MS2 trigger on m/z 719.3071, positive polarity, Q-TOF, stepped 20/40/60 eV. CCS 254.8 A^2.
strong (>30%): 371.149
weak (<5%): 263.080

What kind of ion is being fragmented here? [2M+Na]+
neutral_monoisotopic_mass: 348.1586
Candidate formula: C20H20N4O2
Structural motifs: amide, benzene ring, pyridine
Structure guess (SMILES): Cc1cc(C(=O)NCCC(=O)NCc2ccccn2)nc2ccccc12
Name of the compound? 3-[(4-methylquinolin-2-yl)formamido]-N-[(pyridin-2-yl)methyl]propanamide
